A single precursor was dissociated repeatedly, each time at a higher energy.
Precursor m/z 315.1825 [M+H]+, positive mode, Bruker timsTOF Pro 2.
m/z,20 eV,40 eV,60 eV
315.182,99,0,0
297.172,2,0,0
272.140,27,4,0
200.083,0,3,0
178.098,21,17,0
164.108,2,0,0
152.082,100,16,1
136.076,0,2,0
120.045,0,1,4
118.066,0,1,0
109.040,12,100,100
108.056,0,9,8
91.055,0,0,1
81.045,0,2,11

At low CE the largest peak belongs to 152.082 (C7H10N3O+); by high CE, 109.040 (C5H5N2O+) is largest.
1. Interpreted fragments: 272.140 C15H18N3O2+; 178.098 C9H12N3O+; 152.082 C7H10N3O+; 109.040 C5H5N2O+; 81.045 C4H5N2+
2. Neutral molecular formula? C17H22N4O2
3. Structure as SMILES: CCOc1ccccc1N1CCN(C(=O)c2cn(C)cn2)CC1
